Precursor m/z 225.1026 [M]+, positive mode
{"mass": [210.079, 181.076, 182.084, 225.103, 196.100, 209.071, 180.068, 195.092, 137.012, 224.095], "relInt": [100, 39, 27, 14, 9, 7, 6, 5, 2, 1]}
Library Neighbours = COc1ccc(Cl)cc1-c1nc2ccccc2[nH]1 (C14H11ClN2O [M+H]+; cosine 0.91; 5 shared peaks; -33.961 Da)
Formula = C14H13N2O+
Fragments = 210.079 C13H10N2O+, 182.084 C12H10N2+, 181.076 C12H9N2+
Neutral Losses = CH3 (a methyl radical) to 210.079
Smiles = c1ccc2nc3c(OC)cccc3[n+](C)c2c1
Name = 1-methoxy-5-methylphenazin-5-ium
Instrument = Orbitrap ID-X
Collision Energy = 45% (normalized)
